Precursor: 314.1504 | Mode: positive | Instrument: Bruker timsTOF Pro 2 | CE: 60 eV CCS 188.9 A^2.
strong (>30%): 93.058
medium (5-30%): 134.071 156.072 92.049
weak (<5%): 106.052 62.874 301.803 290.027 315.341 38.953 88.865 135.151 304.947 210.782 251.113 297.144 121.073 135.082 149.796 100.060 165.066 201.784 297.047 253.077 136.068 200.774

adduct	[M+H]+
formula	C17H19N3O3
name	N-{3-[5-(oxan-4-yl)-1,2,4-oxadiazol-3-yl]phenyl}cyclopropanecarboxamide
smiles	O=C(Nc1cccc(-c2noc(C3CCOCC3)n2)c1)C1CC1
